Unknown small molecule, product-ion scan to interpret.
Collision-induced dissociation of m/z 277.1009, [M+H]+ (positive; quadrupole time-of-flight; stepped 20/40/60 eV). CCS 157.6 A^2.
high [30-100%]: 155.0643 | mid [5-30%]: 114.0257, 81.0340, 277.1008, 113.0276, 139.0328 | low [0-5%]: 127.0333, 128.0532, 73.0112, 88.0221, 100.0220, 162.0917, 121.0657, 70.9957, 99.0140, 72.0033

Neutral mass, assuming [M+H]+: 277.1009 - 1.0073 = 276.0936 Da.
My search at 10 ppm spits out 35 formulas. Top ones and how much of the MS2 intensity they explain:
C14H16N2O2S +1.4 ppm, 100%
C11H17FN2O3S -2.8 ppm, 100%
C9H17ClN6S +4.5 ppm, 89%
C7H13FN8OS +6.9 ppm, 100%
Parsimony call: C14H16N2O2S (+1.4 ppm, RDBE 8) beats C11H17FN2O3S, which covers the fragments equally but needs more heteroatom kinds.
Fragments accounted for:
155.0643 C7H11N2S+, loss of C7H6O2
139.0328 C6H7N2S+, loss of C8H10O2
114.0257 C4H6N2S+, loss of C10H11O2
81.0340 C5H5O+, loss of C9H12N2OS
The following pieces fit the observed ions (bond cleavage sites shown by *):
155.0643 *N(c1nc(C)cs1)C1CC1
139.0328 *c1csc(N(*)C2CC2)n1
114.0257 *N(*)c1nc(C)cs1
81.0340 *Cc1ccco1
Final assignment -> N-cyclopropyl-3-(furan-2-yl)-N-(4-methyl-1,3-thiazol-2-yl)propanamide, C14H16N2O2S, Cc1csc(N(C(=O)CCc2ccco2)C2CC2)n1
